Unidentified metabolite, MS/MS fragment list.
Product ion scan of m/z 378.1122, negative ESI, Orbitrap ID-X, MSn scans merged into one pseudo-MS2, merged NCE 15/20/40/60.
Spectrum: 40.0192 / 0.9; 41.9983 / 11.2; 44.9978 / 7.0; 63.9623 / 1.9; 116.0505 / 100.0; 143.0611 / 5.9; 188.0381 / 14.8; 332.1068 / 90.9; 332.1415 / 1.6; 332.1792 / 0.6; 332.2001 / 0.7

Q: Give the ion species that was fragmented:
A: [M+HCOO]-
Q: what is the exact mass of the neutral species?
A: 333.1147
Q: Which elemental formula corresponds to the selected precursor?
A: C17H20N3O5S-
Q: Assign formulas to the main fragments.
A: 332.1068 C16H18N3O3S-, 188.0381 C7H10NO3S-, 143.0611 C9H7N2-, 41.9983 CNO-
Q: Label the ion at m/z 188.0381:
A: C7H10NO3S-
Q: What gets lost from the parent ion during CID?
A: CH2O2 (formic acid from the adduct) to 332.1068
Q: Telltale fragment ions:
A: 41.9983 = cyanate
Q: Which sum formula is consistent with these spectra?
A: C16H19N3O3S
Q: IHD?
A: 9
Q: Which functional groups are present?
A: amide, sulfone, benzene ring, pyrazole
Q: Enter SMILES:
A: O=C(NCC1CCCS(=O)(=O)C1)c1ccnn1-c1ccccc1
